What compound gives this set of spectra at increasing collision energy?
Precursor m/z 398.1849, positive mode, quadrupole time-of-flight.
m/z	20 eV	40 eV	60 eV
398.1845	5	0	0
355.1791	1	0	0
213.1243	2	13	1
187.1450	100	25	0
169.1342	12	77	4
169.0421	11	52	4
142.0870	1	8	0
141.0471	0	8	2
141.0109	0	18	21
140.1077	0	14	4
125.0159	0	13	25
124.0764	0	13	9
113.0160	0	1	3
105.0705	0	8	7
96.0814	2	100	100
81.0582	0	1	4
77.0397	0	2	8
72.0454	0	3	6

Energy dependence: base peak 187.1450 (C9H19N2O2+) at low CE -> 96.0814 (C6H10N+) at high CE.
{"adduct": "[M+H]+", "fragments": "213.1243 C10H17N2O3+; 187.1450 C9H19N2O2+; 169.1342 C9H17N2O+; 169.0421 C9H10ClO+; 141.0109 C7H6ClO+; 140.1077 C8H14NO+; 125.0159 C7H6Cl+; 124.0764 C7H10NO+", "formula": "C19H28ClN3O4", "smiles": "C1CCC(O)(CC(=O)N(C)C)CN1C(=O)NCc1ccc(Cl)cc1OCC"}
